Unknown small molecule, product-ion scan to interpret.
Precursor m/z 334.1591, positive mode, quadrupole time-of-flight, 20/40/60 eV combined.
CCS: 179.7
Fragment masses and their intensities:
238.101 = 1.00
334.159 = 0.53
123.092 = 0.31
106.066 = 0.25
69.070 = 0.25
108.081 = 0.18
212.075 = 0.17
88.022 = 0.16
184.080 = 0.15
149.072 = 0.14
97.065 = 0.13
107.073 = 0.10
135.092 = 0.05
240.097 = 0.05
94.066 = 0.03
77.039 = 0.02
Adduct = [M+H]+
Formula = C17H23N3O2S
Smiles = C1CCCC1C(=O)N1CSCC1C(=O)NCc1ccc(C)nc1
